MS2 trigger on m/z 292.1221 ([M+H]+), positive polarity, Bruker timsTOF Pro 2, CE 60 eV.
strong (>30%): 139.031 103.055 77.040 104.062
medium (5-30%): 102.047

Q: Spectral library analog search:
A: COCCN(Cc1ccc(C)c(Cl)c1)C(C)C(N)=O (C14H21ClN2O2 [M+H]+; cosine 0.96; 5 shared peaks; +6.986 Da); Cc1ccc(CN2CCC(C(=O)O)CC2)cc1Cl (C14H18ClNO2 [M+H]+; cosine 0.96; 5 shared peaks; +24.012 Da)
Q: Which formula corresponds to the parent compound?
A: C15H18ClN3O
Q: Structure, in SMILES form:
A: Cc1ccc(CNC2(c3noc(C)n3)CCC2)cc1Cl
